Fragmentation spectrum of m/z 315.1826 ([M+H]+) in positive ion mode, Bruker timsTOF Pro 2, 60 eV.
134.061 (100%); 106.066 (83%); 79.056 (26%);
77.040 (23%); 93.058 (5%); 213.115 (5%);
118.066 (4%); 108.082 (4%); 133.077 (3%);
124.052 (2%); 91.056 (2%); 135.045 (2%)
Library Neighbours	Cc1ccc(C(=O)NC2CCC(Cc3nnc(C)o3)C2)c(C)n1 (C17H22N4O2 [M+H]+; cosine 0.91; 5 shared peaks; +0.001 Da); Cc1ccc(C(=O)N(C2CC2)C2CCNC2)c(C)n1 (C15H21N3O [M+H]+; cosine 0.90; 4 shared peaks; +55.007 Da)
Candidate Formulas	C17H22N4O2 (+3.3 ppm), C11H24F2N4O4 (-3.9 ppm), C9H27ClN8S (-4.7 ppm); 27 CHNOPSFCl formulas within 10 ppm
Formula	C17H22N4O2
Fragments	213.115 C12H13N4+; 134.061 C8H8NO+; 118.066 C8H8N+; 108.082 C7H10N+; 106.066 C7H8N+; 77.040 C6H5+
Diagnostic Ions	77.040 = phenyl
Rdbe	9
Smiles	Cc1cc(NC(=O)c2ccc(NC(=O)CC(C)C)c(C)c2)[nH]n1
